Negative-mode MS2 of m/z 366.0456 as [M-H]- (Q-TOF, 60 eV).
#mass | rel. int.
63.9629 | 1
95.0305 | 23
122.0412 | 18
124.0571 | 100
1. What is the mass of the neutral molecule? 367.0526
2. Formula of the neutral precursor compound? C16H14FNO6S
3. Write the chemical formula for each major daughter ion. 124.0571 C7H7FN-, 122.0412 C7H5FN-, 95.0305 C6H4F-
4. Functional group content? carboxylic acid, aniline nitrogen, sulfonamide, benzene ring, aryl fluoride
5. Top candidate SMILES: c1(F)ccc(N(C)S(=O)(=O)c2cc3c(c(C(=O)O)c2)OCCO3)cc1
